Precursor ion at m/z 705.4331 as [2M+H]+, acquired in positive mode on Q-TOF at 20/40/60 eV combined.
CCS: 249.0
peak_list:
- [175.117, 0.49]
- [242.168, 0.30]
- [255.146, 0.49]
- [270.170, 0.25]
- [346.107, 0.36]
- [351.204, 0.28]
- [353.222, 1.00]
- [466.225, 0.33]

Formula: C18H24N8
Precursor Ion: C36H49N16+
Fragments: 353.222 C18H25N8+, 351.204 C18H23N8+, 270.170 C15H20N5+, 255.146 C14H17N5+
Name: 3-methyl-1,5-bis[(1-methyl-1H-1,2,3-triazol-5-yl)methyl]-2,3,4,5-tetrahydro-1H-1,5-benzodiazepine
Smiles: CC1CN(Cc2cnnn2C)c2ccccc2N(Cc2cnnn2C)C1
